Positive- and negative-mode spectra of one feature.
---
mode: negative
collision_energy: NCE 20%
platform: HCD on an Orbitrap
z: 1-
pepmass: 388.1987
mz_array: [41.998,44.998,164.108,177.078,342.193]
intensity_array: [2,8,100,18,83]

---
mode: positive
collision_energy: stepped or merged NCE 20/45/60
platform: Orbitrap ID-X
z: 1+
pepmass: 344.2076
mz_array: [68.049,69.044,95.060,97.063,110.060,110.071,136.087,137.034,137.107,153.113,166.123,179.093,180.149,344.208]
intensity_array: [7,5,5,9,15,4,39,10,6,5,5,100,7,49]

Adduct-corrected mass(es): 343.2005 from 388.1987 as [M+HCOO]-, 343.2003 from 344.2076 as [M+H]+.
Formula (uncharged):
C18H25N5O2
Assign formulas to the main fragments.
from the [M+H]+ precursor, 179.093 C8H11N4O+, 136.087 C7H10N3+, 110.060 C6H8NO+, 97.063 C4H7N3+, 68.049 C4H6N+
Give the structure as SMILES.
c1ccc(NC(=O)NC2CCc3nc(C)nn3C2)cc1OCC(C)C
